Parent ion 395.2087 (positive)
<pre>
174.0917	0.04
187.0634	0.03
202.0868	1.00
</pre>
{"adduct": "[M+H]+", "neutral_mass": "394.2005", "candidate_formulas": "C12H27FN10O2S (-2.3 ppm), C22H26N4O3 (+2.4 ppm), C17H27ClN8O (+4.5 ppm), C21H30O7 (+5.8 ppm); 71 CHNOPSFCl formulas within 10 ppm", "formula": "C22H26N4O3", "fragments": "202.0868 C12H12NO2+, 174.0917 C11H12NO+", "smiles": "CN1C(=O)C(C)(C)c2cc(C(=O)NCc3cccc(N4CCOCC4)n3)ccc21", "name": "1,3,3-trimethyl-N-{[6-(morpholin-4-yl)pyridin-2-yl]methyl}-2-oxo-2,3-dihydro-1H-indole-5-carboxamide", "instrument": "Bruker timsTOF Pro 2", "collision_energy": "40 eV", "ccs": "204.6"}
